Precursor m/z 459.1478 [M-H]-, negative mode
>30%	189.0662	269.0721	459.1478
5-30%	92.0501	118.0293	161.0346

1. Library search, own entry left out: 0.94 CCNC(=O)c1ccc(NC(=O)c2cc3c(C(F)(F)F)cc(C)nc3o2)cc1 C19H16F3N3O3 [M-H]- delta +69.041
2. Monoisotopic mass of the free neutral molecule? 460.1547
3. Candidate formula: C25H21FN4O4
4. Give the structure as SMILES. c1(C(=O)NCc2ccc(F)cc2)ccc(NC(=O)c2ccc3c(=O)n(CC)c(=O)[nH]c3c2)cc1
5. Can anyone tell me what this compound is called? 3-ethyl-N-(4-{[(4-fluorophenyl)methyl]carbamoyl}phenyl)-2,4-dioxo-1,2,3,4-tetrahydroquinazoline-7-carboxamide
6. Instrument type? Orbitrap ID-X
7. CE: NCE 20/45/60 merged
